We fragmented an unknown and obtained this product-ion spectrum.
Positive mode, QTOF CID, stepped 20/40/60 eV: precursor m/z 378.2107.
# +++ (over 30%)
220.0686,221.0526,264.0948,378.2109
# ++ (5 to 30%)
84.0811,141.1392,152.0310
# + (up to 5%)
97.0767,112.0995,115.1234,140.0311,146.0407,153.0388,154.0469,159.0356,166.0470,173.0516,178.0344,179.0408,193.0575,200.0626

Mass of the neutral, [M+H]+ basis: 378.2107 - 1.0073 = 377.2034 Da
42 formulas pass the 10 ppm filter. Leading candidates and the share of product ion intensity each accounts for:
C19H25F2N5O +1.9 ppm, 99%
C13H27N7O6 +3.0 ppm, 94%
C22H24FN5 +4.9 ppm, 76%
Fragment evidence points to C19H25F2N5O; deviation +1.9 ppm, 9 rings plus double bonds.
Assign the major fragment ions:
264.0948 C13H12F2N3O+, loss of C6H14N2
221.0526 C11H7F2N2O+, loss of C8H19N3
220.0686 C11H8F2N3+, loss of C8H18N2O
141.1392 C8H17N2+, loss of C11H9F2N3O
84.0811 C5H10N+, loss of C14H16F2N4O
These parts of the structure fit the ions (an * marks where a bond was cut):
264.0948 *CCNC(=O)c1cc(C)n(-c2c(F)cccc2F)n1
221.0526 *C(=O)c1cc(C)n(-c2c(F)cccc2F)n1
141.1392 *CCN1CCN(CC)CC1
The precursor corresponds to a C19H25F2N5O species with structure CCN1CCN(CCNC(=O)c2cc(C)n(-c3c(F)cccc3F)n2)CC1.
Some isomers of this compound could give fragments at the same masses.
